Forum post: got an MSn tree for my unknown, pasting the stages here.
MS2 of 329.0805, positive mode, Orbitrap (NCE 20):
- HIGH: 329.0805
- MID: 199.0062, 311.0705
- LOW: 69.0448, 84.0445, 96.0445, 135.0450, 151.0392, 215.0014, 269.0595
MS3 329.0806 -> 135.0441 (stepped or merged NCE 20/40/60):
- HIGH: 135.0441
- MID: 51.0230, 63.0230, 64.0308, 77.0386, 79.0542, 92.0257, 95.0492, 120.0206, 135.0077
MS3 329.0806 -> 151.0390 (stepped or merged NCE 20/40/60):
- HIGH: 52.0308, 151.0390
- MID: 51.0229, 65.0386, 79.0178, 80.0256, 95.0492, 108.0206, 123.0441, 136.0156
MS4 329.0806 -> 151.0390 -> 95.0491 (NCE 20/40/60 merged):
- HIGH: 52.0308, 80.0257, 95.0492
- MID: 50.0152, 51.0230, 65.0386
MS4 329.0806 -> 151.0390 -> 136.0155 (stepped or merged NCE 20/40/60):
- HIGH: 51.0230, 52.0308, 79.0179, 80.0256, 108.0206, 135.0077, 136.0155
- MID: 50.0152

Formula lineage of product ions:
C13H17N2O6S+ -(C5H10N2O4S)-> C8H7O2+
C13H17N2O6S+ -(C5H10N2O3S)-> C8H7O3+ -(C2O2)-> C6H7O+
C13H17N2O6S+ -(C5H10N2O3S)-> C8H7O3+ -(CH3)-> C7H4O3+
- What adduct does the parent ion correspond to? [M+H]+
- Chemical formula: C13H16N2O6S
- Which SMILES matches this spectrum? COc1ccc(S(=O)(=O)NC2CC(=O)N(C)C2)cc1C(=O)O
